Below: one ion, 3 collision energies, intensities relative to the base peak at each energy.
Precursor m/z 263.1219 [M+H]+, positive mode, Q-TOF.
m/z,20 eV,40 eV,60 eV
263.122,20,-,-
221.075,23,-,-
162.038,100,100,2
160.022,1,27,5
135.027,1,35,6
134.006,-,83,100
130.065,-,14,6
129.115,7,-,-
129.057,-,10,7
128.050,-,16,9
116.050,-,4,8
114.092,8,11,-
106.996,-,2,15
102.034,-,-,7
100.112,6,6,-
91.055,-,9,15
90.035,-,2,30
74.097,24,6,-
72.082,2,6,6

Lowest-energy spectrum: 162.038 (C9H8NS+) on top. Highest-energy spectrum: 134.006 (C7H4NS+) on top.
1. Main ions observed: 221.075 C11H13N2OS+, 162.038 C9H8NS+, 160.022 C9H6NS+, 135.027 C8H7S+, 134.006 C7H4NS+, 114.092 C6H12NO+, 106.996 C6H3S+, 74.097 C4H12N+
2. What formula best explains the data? C14H18N2OS
3. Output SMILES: CC(Sc1cccc(C#N)c1)C(=O)N(C)C(C)C
